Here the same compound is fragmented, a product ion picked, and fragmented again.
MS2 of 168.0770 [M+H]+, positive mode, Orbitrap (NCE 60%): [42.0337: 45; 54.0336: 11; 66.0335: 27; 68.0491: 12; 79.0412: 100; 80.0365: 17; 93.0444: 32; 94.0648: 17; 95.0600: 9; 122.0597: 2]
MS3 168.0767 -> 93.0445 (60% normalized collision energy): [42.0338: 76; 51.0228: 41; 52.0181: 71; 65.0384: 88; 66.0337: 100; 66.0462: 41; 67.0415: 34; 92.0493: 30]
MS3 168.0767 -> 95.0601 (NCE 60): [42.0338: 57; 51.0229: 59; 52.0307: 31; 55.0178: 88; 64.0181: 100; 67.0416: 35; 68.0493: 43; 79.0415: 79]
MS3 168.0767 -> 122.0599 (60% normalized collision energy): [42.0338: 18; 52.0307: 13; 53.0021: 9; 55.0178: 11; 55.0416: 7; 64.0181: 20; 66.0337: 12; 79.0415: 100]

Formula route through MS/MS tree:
C7H10N3O2+ -(C2H5NO2)-> C5H5N2+
C7H10N3O2+ -(H2N2O)-> C7H8NO+
What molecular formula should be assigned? C7H9N3O2. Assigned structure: CN(C)c1ccc(C(=O)O)nn1.
